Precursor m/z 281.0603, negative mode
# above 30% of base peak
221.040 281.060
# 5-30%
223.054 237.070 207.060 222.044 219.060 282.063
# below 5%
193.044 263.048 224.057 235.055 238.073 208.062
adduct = [M-H]-
formula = C12H14N2O4S
fragments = 237.070 C11H13N2O2S-; 223.054 C10H11N2O2S-; 221.040 C10H9N2O2S-
rdbe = 7
smiles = CCc1c(C)sc2[nH]c(COCC(=O)O)nc(=O)c12
instrument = Bruker timsTOF Pro 2
collision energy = 20 eV
ccs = 164.3
